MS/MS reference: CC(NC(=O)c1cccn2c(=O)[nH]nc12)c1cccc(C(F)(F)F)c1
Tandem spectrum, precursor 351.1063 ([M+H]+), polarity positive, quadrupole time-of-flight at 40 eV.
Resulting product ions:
BIG PEAKS (over 30%): [153.0521, 162.0309 [C7H4N3O2+], 173.0583 [C9H8F3+], 179.0573 [C7H7N4O2+]]
MID-SIZE PEAKS (5 to 30%): [78.0340, 133.0459, 134.0361, 161.0473]
SMALL PEAKS (up to 5%): [106.0288, 180.0408]
Collision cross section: 184.0
